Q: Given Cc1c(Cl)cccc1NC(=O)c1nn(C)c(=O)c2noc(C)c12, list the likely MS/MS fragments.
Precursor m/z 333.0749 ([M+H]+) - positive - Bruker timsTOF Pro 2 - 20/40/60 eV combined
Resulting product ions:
89.039   19 = C7H5+
125.016   61 = C7H6Cl+
140.027   57 = C7H7ClN+
150.031   27 = C6H4N3O2+
164.046   17 = C7H6N3O2+
168.022   28 = C8H7ClNO+
256.095   17
291.065   93 = C13H12ClN4O2+
333.075   100 = C15H14ClN4O3+
Ion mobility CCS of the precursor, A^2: 178.6
